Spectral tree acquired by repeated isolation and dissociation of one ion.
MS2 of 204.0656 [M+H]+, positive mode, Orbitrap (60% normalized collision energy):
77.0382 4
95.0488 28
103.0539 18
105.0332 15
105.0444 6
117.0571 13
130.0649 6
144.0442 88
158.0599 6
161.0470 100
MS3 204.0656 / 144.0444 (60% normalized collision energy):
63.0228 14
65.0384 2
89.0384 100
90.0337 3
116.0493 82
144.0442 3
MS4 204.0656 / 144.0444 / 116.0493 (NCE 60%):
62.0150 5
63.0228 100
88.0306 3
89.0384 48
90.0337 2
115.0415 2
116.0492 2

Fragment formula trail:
C11H10NO3+, minus C2H4O2 gives C9H6NO+, minus CO gives C8H6N+
FORMULA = C11H9NO3
SMILES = O=C(O)Cc1cc(-c2ccccc2)on1
